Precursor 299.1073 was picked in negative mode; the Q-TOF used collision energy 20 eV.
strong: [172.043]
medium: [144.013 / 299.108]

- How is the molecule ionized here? [M-H]-
- Molecular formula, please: C13H20N2O4S
- Which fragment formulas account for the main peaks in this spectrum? 144.013 C5H6NO2S-
- Inferred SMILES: CCC(C)c1cc(C(=O)NC2CCS(=O)(=O)CC2)on1
